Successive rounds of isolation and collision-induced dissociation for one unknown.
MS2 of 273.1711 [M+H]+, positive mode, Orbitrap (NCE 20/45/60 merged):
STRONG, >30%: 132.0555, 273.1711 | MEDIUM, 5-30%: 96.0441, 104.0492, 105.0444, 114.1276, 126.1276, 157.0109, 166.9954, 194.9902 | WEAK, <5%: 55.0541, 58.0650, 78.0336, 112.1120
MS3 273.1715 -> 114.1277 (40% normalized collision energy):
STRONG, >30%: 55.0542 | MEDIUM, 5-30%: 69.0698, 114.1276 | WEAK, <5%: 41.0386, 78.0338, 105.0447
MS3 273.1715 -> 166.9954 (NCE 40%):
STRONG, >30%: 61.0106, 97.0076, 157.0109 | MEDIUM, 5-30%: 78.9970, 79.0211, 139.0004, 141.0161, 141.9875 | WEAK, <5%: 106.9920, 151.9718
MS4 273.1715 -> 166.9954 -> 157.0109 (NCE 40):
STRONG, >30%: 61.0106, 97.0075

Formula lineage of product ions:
C15H21N4O+ -(C8H5N3O)-> C7H16N+
What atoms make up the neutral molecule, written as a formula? C15H20N4O. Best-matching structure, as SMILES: O=C(Cn1ncc2cccnc21)N1CCCCCCC1.
